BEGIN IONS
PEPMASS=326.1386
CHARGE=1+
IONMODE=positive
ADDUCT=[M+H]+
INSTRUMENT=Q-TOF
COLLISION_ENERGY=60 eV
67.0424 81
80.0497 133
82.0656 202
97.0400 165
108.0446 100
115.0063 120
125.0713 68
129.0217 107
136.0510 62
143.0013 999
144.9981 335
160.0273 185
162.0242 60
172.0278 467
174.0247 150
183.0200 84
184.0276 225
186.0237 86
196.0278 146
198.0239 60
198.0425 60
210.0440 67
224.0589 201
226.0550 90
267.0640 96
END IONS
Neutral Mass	325.1306
Precursor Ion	C14H21ClN5O2+
Formula	C14H20ClN5O2
Rdbe	7
Groups	methoxy; aniline nitrogen; urea; piperidine; pyrimidine; aryl chloride
Smiles	COc1ncc(Cl)c(N2CCC3C(C2)NC(=O)N3C(C)C)n1
